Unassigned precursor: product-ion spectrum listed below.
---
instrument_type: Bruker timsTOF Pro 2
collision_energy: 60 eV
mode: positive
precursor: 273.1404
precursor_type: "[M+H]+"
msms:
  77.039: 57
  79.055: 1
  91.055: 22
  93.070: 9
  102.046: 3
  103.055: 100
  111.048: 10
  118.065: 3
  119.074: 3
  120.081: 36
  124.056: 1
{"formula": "C16H17FN2O", "smiles": "CN(C(=O)C(N)Cc1ccccc1)c1ccc(F)cc1", "name": "2-amino-N-(4-fluorophenyl)-N-methyl-3-phenylpropanamide"}
